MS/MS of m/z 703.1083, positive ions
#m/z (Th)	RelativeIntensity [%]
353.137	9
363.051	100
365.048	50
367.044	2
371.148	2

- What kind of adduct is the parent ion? [2M+Na]+
- Neutral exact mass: 340.0606
- What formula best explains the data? C13H14Cl2N6O
- Sum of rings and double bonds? 9
- Instrument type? Bruker timsTOF Pro 2
- Collision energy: 40 eV
- Collision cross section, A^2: 263.9
